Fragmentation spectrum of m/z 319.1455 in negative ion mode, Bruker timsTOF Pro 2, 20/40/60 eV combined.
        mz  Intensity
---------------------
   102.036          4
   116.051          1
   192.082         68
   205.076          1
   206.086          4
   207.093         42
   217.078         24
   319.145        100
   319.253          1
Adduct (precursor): [M-H]-. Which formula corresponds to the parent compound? C20H20N2O2. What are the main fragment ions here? 217.078 C15H9N2-; 207.093 C14H11N2-; 206.086 C14H10N2-; 192.082 C14H10N-. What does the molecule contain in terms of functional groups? amide, alcohol, benzene ring, indole. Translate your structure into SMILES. N(C(=O)C(O)C1CCC1)c1c(-c2ccccc2)[nH]c2ccccc12.
